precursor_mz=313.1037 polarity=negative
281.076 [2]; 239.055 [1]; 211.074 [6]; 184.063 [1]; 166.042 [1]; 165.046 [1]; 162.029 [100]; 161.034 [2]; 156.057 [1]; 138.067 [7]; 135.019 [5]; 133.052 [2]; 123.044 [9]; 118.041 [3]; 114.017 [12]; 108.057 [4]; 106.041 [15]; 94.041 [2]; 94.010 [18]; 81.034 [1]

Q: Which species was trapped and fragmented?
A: [M-H]-
Q: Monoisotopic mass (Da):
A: 314.1103
Q: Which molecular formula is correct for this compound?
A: C12H13F3N6O
Q: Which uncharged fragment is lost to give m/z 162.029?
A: C7H9N3O
Q: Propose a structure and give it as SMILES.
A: COC1CC(c2ncn[nH]2)N(c2ccc(C(F)(F)F)nn2)C1
Q: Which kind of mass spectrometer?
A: Bruker timsTOF Pro 2
Q: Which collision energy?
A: 40 eV
Q: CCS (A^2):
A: 168.1
